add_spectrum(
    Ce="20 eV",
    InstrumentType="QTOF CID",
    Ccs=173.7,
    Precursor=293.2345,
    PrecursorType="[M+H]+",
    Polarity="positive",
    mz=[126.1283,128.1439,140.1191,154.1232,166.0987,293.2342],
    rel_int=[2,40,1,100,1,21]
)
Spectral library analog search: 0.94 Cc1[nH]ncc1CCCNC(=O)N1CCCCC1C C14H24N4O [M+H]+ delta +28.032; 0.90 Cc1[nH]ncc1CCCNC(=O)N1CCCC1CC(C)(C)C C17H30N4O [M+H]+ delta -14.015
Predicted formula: C16H28N4O
Ion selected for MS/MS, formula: C16H29N4O+
Main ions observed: 154.1232 C9H16NO+, 128.1439 C8H18N+
Write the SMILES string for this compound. Cc1[nH]ncc1CCCNC(=O)N1CC(C)CCCC1C
Which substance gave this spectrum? 2,6-dimethyl-N-[3-(5-methyl-1H-pyrazol-4-yl)propyl]azepane-1-carboxamide
